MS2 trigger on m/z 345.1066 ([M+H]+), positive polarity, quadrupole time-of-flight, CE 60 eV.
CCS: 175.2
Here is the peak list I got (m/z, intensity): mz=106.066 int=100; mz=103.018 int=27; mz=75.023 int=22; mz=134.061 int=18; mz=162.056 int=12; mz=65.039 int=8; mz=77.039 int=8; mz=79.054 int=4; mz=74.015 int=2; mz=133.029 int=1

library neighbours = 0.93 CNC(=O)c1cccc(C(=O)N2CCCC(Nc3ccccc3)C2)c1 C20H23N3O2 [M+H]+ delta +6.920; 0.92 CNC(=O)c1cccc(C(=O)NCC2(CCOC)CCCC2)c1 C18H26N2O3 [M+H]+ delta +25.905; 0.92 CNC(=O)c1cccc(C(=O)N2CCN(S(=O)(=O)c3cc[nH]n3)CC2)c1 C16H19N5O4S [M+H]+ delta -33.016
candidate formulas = C15H15F3N2O4 (+2.7 ppm), C9H18ClFN6O5 (-5.2 ppm), C14H21N2O4PS (+9.8 ppm); 95 CHNOPSFCl formulas within 10 ppm
formula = C15H15F3N2O4
rdbe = 8
smiles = CNC(=O)c1cccc(C(=O)N2CC(C(=O)O)C(C(F)(F)F)C2)c1
